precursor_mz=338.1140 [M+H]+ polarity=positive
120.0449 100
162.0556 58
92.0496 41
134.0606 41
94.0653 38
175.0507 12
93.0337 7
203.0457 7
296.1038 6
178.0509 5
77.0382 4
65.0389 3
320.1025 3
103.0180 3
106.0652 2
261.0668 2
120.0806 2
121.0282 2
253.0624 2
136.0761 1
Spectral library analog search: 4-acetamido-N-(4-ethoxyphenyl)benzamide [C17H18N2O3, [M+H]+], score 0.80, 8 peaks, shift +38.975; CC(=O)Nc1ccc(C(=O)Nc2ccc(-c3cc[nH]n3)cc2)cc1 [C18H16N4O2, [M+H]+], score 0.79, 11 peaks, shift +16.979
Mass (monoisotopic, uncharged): 337.1063
Neutral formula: C18H15N3O4
Functional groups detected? amide, imide, benzene ring
What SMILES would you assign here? c1cc(NC(C)=O)cc(C(=O)Nc2ccc3c(c2)C(=O)N(C)C3=O)c1
MS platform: Bruker timsTOF Pro 2
Which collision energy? 40 eV
Collision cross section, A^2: 174.3
